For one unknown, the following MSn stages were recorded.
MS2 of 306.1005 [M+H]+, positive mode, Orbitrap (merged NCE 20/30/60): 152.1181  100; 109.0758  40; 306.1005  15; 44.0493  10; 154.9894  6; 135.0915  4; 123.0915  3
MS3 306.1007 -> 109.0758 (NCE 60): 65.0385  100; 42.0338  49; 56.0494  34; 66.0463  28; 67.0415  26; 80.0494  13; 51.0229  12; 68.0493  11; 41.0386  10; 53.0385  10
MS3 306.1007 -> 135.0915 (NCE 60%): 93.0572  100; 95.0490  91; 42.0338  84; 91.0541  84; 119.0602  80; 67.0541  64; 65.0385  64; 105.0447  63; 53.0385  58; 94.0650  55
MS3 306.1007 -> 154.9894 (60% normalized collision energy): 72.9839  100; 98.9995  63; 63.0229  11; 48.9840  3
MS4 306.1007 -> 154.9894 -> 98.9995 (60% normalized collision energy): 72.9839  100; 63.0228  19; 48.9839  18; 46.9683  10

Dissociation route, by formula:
C15H17ClN3O2+ -(C9H8ClNO2)-> C6H9N2+
C15H17ClN3O2+ -(C7H6ClNO2)-> C8H11N2+
C15H17ClN3O2+ -(C8H13N3)-> C7H4ClO2+ -(C2O2)-> C5H4Cl+
{"formula": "C15H16ClN3O2", "smiles": "Oc1cc(Cl)ccc1C(=O)N1CCCc2c(cnn2C)C1"}
